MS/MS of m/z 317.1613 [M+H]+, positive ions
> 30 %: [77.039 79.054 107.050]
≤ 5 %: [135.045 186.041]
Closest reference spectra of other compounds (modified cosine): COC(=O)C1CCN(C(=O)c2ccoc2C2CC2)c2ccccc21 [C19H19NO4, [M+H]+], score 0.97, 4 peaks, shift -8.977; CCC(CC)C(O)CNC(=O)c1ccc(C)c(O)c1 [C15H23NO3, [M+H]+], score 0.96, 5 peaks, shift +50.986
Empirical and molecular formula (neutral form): C16H20N4O3
Q: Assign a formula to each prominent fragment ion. 107.050 C7H7O+, 79.054 C6H7+, 77.039 C6H5+
What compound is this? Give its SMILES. COC1CN(C(=O)c2ccoc2C2CC2)CC1c1cn(C)nn1
Instrument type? Bruker timsTOF Pro 2
Which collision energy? 60 eV
CCS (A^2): 172.9
